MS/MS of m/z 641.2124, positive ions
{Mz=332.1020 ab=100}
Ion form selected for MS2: [2M+Na]+. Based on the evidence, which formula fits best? C17H15N3O3. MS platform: Bruker timsTOF Pro 2. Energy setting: 20/40/60 eV combined. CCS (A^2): 251.9.
